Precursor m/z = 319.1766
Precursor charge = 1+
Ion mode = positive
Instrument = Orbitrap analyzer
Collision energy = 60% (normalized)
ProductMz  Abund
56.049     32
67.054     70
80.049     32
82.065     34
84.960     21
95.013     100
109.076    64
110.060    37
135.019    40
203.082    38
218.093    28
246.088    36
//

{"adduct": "[M+H]+", "formula": "C16H22N4O3", "rdbe": "8", "smiles": "CC(C)(C)NC(=O)N1CCC(c2nnc(-c3ccco3)o2)CC1"}
